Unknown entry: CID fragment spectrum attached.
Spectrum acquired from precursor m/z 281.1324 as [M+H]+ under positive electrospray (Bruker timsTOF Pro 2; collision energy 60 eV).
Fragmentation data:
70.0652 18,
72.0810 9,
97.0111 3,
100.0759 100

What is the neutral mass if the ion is [M+H]+? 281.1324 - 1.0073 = 280.1251 Da.
Considering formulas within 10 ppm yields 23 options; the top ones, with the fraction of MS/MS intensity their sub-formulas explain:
C7H20N8S2 -0.4 ppm, 100%
C11H21FN2O3S -2.0 ppm, 100%
C14H20N2O2S +2.1 ppm, 100%
C9H21ClN6S +5.1 ppm, 100%
C11H18F2N2O4 +5.9 ppm, 100%
Fragment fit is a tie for C14H20N2O2S and C7H20N8S2. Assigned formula C14H20N2O2S (+2.1 ppm, RDBE 6).
Product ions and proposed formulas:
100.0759 C5H10NO+, loss of C9H11NOS; methylene-morpholinium
97.0111 C5H5S+, loss of C9H16N2O2
72.0810 C4H10N+, loss of C10H11NO2S
70.0652 C4H8N+, loss of C10H13NO2S; pyrrolinium (proline/pyrrolidine immonium)
Fragmentation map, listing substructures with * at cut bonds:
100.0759 *CN1CCOCC1
97.0111 *C(*)c1cccs1
72.0810 *C1CCCN1*
70.0652 *C1CCCN1*
The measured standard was 2-(morpholin-4-yl)-1-[2-(thiophen-2-yl)pyrrolidin-1-yl]ethan-1-one (C14H20N2O2S), SMILES O=C(CN1CCOCC1)N1CCCC1c1cccs1.
